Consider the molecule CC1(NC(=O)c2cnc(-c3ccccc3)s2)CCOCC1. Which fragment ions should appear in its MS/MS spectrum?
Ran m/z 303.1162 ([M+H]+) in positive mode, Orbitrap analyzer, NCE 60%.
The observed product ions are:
Strong: [58.9949 162.0372 [C9H8NS+]]
Medium: [160.0216 [C9H6NS+] 205.0432 [C10H9N2OS+]]
Weak: [104.0495 [C7H6N+] 121.0107]
